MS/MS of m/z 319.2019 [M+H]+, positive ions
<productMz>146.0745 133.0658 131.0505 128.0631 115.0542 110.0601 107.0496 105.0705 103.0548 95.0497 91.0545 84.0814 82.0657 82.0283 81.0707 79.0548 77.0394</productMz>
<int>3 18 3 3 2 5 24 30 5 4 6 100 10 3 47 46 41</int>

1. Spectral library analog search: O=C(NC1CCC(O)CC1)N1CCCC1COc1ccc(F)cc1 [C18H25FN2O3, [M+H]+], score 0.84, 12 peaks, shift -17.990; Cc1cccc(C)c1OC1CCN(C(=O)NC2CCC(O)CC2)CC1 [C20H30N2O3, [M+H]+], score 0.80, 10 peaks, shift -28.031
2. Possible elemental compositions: C18H26N2O3 (+0.9 ppm), C13H27ClN6O (+3.6 ppm), C11H23FN8O2 (+5.7 ppm), C16H23FN6 (-6.9 ppm), C16H25F3N2O (+8.6 ppm); 17 CHNOPSFCl formulas within 10 ppm
3. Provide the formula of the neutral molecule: C18H26N2O3
4. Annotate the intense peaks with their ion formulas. 84.0814 C5H10N+; 81.0707 C6H9+; 79.0548 C6H7+
5. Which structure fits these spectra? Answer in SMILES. O=C(NC1CCC(O)CC1)N1CCC(Oc2ccccc2)CC1
6. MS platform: Bruker timsTOF Pro 2
7. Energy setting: 60 eV
8. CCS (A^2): 185.7
